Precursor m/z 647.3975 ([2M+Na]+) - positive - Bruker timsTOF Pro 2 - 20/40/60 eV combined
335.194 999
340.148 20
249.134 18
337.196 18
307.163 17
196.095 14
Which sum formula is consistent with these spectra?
C16H28N2O4
Molecular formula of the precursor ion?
C32H56N4NaO8+
Which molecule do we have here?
2-({1-[1-(morpholin-4-yl)cyclobutanecarbonyl]piperidin-3-yl}oxy)ethan-1-ol
Resolved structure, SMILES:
O=C(N1CCCC(OCCO)C1)C1(N2CCOCC2)CCC1
